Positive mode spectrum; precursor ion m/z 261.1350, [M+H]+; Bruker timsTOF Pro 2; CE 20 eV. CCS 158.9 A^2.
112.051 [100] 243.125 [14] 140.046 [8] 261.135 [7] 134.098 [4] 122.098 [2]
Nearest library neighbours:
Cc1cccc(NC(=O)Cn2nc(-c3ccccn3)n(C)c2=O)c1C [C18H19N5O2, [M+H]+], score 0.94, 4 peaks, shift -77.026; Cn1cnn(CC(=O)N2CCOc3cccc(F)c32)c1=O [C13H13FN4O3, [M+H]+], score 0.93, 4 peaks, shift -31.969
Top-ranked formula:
C13H16N4O2
Which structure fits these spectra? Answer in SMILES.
Cc1ccc(NC(=O)Cn2ncn(C)c2=O)c(C)c1
Best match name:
N-(2,4-dimethylphenyl)-2-(4-methyl-5-oxo-4,5-dihydro-1H-1,2,4-triazol-1-yl)acetamide
